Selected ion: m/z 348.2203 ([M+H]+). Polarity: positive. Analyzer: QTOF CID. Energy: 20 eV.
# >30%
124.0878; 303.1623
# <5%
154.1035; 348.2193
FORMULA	C18H26FN5O
GROUPS	tertiary amine; urea; benzene ring; pyrazole; aryl fluoride
SMILES	CN(C)C(CNC(=O)NCCCc1cccc(F)c1)c1cnn(C)c1
